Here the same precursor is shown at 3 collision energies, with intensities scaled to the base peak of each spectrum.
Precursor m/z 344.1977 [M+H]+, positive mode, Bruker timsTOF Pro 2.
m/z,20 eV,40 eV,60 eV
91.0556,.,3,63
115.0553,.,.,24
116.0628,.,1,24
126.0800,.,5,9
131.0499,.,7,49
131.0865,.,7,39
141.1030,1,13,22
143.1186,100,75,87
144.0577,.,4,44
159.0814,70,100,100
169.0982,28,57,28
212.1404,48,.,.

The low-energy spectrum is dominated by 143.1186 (C7H15N2O+), the high-energy spectrum by 159.0814 (C11H11O+).
Fragments	212.1404 C10H18N3O2+, 169.0982 C8H13N2O2+, 159.0814 C11H11O+, 143.1186 C7H15N2O+, 141.1030 C7H13N2O+, 131.0865 C10H11+, 131.0499 C9H7O+, 116.0628 C9H8+
Formula	C19H25N3O3
Smiles	Cc1c(C(C)NC(=O)N2CCN3CCOCC3C2)oc2ccccc12
